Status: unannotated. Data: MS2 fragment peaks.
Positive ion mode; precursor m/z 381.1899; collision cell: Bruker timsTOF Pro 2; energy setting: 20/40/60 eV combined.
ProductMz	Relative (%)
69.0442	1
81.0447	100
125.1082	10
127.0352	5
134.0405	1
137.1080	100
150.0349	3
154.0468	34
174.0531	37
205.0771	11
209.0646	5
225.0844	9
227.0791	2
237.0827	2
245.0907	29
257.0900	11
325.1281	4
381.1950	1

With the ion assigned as [M+H]+, the free molecule has mass 381.1899 - 1.0073 = 380.1826.
Elemental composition C19H23F3N4O (+0.6 ppm, RDBE 9), picked from 69 formulas within 10 ppm.
Peak-by-peak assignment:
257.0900 C12H12F3N2O+, loss of C7H12N2
245.0907 C11H12F3N2O+, loss of C8H12N2
225.0844 C11H11F2N2O+, loss of C8H13FN2
205.0771 C11H10FN2O+, loss of C8H14F2N2
174.0531 C8H7F3N+, loss of C11H17N3O
154.0468 C8H6F2N+, loss of C11H18FN3O
127.0352 C7H5F2+, loss of C12H19FN4O
125.1082 C7H13N2+, loss of C12H11F3N2O
81.0447 C4H5N2+, loss of C15H19F3N2O
Q: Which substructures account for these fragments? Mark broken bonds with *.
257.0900 *CNC1CCN(c2ccccc2C(F)(F)F)C1=O
245.0907 *NC1CCN(c2ccccc2C(F)(F)F)C1=O
174.0531 *CN(*)c1ccccc1C(F)(F)F
125.1082 *c1cnn(C(C)(C)C)c1
Identified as CC(C)(C)n1cc(CNC2CCN(c3ccccc3C(F)(F)F)C2=O)cn1 (molecular formula C19H23F3N4O).
